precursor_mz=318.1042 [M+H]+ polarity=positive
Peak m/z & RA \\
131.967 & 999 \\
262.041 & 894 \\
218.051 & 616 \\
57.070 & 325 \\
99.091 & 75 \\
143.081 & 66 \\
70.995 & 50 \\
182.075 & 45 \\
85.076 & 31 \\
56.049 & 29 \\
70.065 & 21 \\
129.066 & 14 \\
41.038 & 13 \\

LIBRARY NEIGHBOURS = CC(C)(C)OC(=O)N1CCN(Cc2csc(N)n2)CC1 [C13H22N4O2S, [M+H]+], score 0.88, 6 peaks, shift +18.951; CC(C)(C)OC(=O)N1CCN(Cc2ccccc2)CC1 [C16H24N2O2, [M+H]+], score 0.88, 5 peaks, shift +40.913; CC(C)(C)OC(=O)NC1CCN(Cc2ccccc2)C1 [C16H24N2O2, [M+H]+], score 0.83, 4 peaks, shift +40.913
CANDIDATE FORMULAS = C21H16ClN (-0.6 ppm), C10H15N5O7 (-0.7 ppm), C13H20ClN3O2S (+1.4 ppm), C7H15F3N7O2P (-2.4 ppm); 30 CHNOPSFCl formulas within 5 ppm
FORMULA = C13H20ClN3O2S
FRAGMENTS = 262.041 C9H13ClN3O2S+, 218.051 C8H13ClN3S+, 131.967 C4H3ClNS+
RDBE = 5
SMILES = c1nc(Cl)sc1CN1CCN(C(=O)OC(C)(C)C)CC1
INSTRUMENT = Orbitrap ID-X
COLLISION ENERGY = NCE 15/20/60 merged
